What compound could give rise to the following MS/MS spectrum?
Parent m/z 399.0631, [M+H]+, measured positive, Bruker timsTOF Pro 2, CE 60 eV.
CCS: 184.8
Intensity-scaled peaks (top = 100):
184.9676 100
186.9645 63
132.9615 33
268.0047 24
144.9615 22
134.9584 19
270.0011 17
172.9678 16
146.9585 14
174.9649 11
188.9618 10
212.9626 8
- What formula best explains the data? C16H16Cl2N4O4
- Please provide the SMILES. CCc1nc(C(=O)N2CCOC(C(=O)O)C2)nn1-c1c(Cl)cccc1Cl
